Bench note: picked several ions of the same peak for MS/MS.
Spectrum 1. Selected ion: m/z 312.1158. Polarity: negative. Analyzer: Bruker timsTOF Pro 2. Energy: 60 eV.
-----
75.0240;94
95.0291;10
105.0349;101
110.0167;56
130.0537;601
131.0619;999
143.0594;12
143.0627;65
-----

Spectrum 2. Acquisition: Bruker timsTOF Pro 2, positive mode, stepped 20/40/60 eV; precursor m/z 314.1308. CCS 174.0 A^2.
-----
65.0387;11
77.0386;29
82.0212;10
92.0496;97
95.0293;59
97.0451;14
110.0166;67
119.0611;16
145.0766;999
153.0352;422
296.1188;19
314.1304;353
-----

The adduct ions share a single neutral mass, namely 313.1231 from 312.1158 as [M-H]-, 313.1235 from 314.1308 as [M+H]+.
What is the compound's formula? C17H16FN3O2
What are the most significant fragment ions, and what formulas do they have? from the [M+H]+ precursor, 153.0352 C8H6FO2+; 95.0293 C6H4F+
SMILES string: COc1ccc(C(=O)NCCc2nc3ccccc3[nH]2)c(F)c1
